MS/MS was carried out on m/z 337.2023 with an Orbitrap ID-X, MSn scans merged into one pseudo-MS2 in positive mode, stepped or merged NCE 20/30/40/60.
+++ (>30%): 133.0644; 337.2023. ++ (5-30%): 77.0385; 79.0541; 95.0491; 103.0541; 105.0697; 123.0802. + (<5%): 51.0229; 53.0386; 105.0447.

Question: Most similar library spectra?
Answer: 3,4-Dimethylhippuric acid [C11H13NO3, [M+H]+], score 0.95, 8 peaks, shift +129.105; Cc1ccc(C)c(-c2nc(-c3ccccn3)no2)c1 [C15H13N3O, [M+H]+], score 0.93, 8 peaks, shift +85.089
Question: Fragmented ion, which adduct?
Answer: [M+H]+
Question: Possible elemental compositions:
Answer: C20H24N4O (0.0 ppm), C16H29FO6 (+0.6 ppm), C17H33FOS2 (-2.0 ppm), C13H21FN10 (+4.6 ppm); 14 CHNOPSFCl formulas within 5 ppm
Question: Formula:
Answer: C20H24N4O
Question: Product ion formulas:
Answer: 133.0644 C9H9O+; 105.0697 C8H9+; 103.0541 C8H7+
Question: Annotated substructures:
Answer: amide, benzene ring, piperazine
Question: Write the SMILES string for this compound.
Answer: C1(c2ccc(N3CCN(C(=O)c4ccc(C)cc4C)CC3)nn2)CC1
